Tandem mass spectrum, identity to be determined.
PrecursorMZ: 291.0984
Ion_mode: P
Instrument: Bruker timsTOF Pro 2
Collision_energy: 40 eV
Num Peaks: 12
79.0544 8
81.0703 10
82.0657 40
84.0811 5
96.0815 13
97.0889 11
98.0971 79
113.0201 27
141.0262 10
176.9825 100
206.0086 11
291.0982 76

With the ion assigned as [M+H]+, the free molecule has mass 291.0984 - 1.0073 = 290.0911.
Only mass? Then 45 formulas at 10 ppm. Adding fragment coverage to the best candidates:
C15H18N2S2 -0.1 ppm, 97%
C14H14N2O5 +2.9 ppm, 97%
C12H16F2N2O2S +3.7 ppm, 100%
C9H15ClN6O3 +5.9 ppm, 100%
C8H15N6O4P +6.5 ppm, 100%
Explained-intensity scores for C12H16F2N2O2S and C9H15ClN6O3 are indistinguishable; the molecular formula is C12H16F2N2O2S (+3.7 ppm, RDBE 5).
Which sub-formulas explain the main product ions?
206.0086 C7H6F2NO2S+, loss of C5H11N
176.9825 C6H3F2O2S+, loss of C6H14N2
113.0201 C6H3F2+, loss of C6H14N2O2S
98.0971 C6H12N+, loss of C6H5F2NO2S
97.0889 C6H11N+, loss of C6H6F2NO2S
96.0815 C6H10N+, loss of C6H7F2NO2S
82.0657 C5H8N+, loss of C7H9F2NO2S
81.0703 C6H9+, loss of C6H8F2N2O2S
79.0544 C6H7+, loss of C6H10F2N2O2S
Fragment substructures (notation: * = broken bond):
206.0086 *CNS(=O)(=O)c1cc(F)ccc1F
176.9825 *S(=O)(=O)c1cc(F)ccc1F
113.0201 *c1cc(F)ccc1F
98.0971 *CC1CCCNC1
This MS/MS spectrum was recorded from O=S(=O)(NCC1CCCNC1)c1cc(F)ccc1F, which has the formula C12H16F2N2O2S.
